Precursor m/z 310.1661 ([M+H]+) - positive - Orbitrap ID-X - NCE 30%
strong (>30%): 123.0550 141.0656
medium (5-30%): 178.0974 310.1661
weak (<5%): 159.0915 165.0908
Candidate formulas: C17H19N5O (-0.4 ppm), C9H23N7O3S (+1.7 ppm), C14H28FNOS2 (-2.6 ppm), C16H23NO5 (+3.9 ppm), C14H25F2NO2S (+4.6 ppm); 11 CHNOPSFCl formulas within 5 ppm. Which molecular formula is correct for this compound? C17H19N5O. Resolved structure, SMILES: Cc1cc(C(=O)N2CC(n3c(C)nc4ccccc43)C2)nn1C.
